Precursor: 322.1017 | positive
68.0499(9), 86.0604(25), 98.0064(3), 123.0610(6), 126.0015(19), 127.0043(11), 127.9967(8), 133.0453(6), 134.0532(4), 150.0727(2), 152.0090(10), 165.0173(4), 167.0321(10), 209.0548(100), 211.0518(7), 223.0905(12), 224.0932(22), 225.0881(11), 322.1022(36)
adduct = [M+H]+
neutral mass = 321.0947
candidate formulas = C15H16FN3O2S (-0.9 ppm), C11H19ClF3NO4 (-3.3 ppm), C8H13F2N9OS (+3.9 ppm), C12H18Cl2FN5 (+6.5 ppm), C15H11N7O2 (-9.3 ppm); 60 CHNOPSFCl formulas within 10 ppm
formula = C15H16FN3O2S
fragments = 209.0548 C10H10FN2S+, 86.0604 C4H8NO+, 68.0499 C4H6N+
smiles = Cc1sc(NC(=O)C2CC(O)CN2)nc1-c1ccc(F)cc1
instrument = Bruker timsTOF Pro 2
collision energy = stepped 20/40/60 eV
ccs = 175.9
